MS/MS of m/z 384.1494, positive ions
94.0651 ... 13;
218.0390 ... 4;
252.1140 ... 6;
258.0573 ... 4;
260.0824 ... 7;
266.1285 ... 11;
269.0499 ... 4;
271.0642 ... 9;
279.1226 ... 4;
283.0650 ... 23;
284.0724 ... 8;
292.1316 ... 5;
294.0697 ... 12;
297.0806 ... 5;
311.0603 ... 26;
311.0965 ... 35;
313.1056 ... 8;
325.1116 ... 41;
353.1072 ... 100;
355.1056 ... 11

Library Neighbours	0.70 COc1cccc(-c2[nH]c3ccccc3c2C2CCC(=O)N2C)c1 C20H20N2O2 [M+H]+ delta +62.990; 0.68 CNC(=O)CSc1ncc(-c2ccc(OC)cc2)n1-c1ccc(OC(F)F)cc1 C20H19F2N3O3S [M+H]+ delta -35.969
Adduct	[M+H]+
Formula	C19H21N5O2S
Precursor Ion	C19H22N5O2S+
Fragments	353.1072 C18H17N4O2S+, 325.1116 C17H17N4OS+, 311.0965 C16H15N4OS+, 311.0603 C15H11N4O2S+, 294.0697 C16H12N3OS+, 283.0650 C14H11N4OS+, 271.0642 C13H11N4OS+, 260.0824 C16H10N3O+
Smiles	c1(SCC(=O)NC)nc2nn(-c3ccccc3)c(=O)c-2c2n1CCCCC2
Instrument	Bruker timsTOF Pro 2
Collision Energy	40 eV
Ccs	192.4
